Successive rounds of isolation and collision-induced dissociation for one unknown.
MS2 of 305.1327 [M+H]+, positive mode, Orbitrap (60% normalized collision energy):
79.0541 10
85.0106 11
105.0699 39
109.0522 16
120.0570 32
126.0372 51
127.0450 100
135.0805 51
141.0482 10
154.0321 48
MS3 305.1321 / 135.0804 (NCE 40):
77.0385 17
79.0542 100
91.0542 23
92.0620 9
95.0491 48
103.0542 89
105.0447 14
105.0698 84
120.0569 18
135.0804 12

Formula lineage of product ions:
C16H21N2O2S+, minus C7H10N2OS gives C9H11O+
Q: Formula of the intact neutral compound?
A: C16H20N2O2S
Q: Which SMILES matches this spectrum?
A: COc1ccc(CCNC(=O)Cc2sc(C)nc2C)cc1
